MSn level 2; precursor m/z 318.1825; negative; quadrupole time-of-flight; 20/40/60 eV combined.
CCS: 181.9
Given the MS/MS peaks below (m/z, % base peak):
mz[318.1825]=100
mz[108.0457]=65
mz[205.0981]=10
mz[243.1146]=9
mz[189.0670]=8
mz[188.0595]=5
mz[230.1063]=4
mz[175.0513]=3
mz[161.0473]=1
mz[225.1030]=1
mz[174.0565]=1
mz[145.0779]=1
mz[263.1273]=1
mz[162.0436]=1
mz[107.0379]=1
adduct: [M-H]-
neutral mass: 319.1896
precursor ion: C17H24N3O3-
fragments: 243.1146 C14H15N2O2-; 230.1063 C13H14N2O2-; 205.0981 C11H13N2O2-; 189.0670 C10H9N2O2-; 188.0595 C10H8N2O2-; 108.0457 C6H6NO-
formula: C17H25N3O3
rdbe: 7
groups: amide, phenol, tertiary amine, pyridine, morpholine
smiles: Cc1cc(O)nc(C(=O)N(CC2CC2)CC2CN(C)CCO2)c1
